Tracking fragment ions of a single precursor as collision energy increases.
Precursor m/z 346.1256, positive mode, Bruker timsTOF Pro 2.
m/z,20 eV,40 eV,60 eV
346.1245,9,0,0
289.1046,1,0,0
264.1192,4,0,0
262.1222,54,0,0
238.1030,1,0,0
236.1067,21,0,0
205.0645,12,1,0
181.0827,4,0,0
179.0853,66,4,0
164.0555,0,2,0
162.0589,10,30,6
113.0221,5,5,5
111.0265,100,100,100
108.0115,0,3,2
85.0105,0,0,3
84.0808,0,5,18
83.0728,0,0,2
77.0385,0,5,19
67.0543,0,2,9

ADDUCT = [M+H]+
FRAGMENTS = 262.1222 C10H20N3O3S+; 236.1067 C8H18N3O3S+; 205.0645 C7H13N2O3S+; 162.0589 C6H12NO2S+; 111.0265 C6H7S+; 84.0808 C5H10N+
FORMULA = C14H23N3O3S2
NAME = 1-(1-methanesulfonylpiperidin-3-yl)-3-methyl-3-[1-(thiophen-2-yl)ethyl]urea
SMILES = CN(C(=O)NC1CCCN(S(C)(=O)=O)C1)C(C)c1cccs1
